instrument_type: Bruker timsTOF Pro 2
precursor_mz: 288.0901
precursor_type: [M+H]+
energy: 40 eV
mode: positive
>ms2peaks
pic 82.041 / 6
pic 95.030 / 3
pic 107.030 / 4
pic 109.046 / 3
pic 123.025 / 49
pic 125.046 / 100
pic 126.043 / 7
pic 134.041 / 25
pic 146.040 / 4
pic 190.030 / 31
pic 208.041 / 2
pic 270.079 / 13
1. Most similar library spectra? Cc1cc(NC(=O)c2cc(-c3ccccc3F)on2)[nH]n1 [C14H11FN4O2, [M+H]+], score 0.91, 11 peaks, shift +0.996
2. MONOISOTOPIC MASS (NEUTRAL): 287.0819
3. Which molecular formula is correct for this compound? C13H10FN5O2
4. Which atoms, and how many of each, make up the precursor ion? C13H11FN5O2+
5. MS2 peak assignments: 190.030 C10H5FNO2+, 134.041 C8H5FN+, 125.046 C4H5N4O+
6. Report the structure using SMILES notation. Cc1nc(NC(=O)c2cc(-c3ccccc3F)on2)n[nH]1
